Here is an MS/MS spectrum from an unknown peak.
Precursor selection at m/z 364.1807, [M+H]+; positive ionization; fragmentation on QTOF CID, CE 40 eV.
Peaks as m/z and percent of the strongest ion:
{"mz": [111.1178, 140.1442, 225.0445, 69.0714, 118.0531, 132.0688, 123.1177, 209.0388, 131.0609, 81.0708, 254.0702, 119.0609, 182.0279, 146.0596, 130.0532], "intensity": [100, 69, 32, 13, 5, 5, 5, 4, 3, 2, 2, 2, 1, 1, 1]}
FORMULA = C17H25N5O2S
SMILES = CC1(C)CCCCC1NCc1nnnn1-c1ccc(S(C)(=O)=O)cc1
NAME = N-{[1-(4-methanesulfonylphenyl)-1H-1,2,3,4-tetrazol-5-yl]methyl}-2,2-dimethylcyclohexan-1-amine
